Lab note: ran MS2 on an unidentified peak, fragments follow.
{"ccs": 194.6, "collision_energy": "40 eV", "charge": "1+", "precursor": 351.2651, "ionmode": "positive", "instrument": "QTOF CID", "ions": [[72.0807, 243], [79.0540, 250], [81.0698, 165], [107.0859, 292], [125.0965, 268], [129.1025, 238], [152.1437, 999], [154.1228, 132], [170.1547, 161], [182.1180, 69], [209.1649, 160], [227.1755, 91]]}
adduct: [M+H]+
precursor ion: C20H35N2O3+
formula: C20H34N2O3
groups: amide, morpholine
smiles: CC1(C)CN(C(=O)CNC(=O)CCC2CCCC2)CC2(CCCC2)O1
